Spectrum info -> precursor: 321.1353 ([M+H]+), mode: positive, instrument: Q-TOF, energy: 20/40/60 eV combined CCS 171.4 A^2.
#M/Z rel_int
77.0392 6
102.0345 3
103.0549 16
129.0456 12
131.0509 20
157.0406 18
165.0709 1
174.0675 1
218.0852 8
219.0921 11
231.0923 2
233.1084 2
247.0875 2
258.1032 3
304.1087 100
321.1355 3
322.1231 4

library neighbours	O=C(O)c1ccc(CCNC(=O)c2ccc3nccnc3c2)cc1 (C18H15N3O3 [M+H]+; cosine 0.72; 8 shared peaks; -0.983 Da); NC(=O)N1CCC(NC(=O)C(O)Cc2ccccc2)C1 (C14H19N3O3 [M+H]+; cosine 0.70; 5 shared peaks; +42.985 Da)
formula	C18H16N4O2
groups	amide; benzene ring
smiles	NC(=O)c1cccc(CCNC(=O)c2ccc3nccnc3c2)c1
